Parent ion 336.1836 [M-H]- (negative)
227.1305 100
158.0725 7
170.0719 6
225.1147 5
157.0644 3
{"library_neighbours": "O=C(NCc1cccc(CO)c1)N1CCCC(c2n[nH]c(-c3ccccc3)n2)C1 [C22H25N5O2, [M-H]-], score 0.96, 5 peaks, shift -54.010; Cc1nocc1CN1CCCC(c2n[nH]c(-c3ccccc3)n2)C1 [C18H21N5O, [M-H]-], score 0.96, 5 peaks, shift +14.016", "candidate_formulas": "C19H23N5O (+1.8 ppm), C12H28N5O4P (+8.9 ppm), C17H33Cl2NO (-9.0 ppm); 23 CHNOPSFCl formulas within 10 ppm", "formula": "C19H23N5O", "precursor_ion": "C19H22N5O-", "smiles": "Cc1noc(C)c1CN1CCCC(c2n[nH]c(-c3ccccc3)n2)C1", "instrument": "Bruker timsTOF Pro 2", "collision_energy": "40 eV", "ccs": "189.4"}
